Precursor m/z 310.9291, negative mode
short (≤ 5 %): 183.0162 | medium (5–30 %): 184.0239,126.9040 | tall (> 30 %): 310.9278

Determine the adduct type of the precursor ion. [M-H]-
What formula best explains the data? C8H4F3IN2
Peak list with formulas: 184.0239 C8H3F3N2-, 183.0162 C8H2F3N2-, 126.9040 I-
What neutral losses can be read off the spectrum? I (an iodine radical) to 184.0239; HI (hydrogen iodide) to 183.0162
Compute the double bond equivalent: 6
Compound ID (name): 3-Iodo-6-(trifluoromethyl)-1H-indazole
Putative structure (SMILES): FC(F)(F)c1ccc2c(I)[nH]nc2c1
Instrument: Orbitrap ID-X
Collision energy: NCE 20%
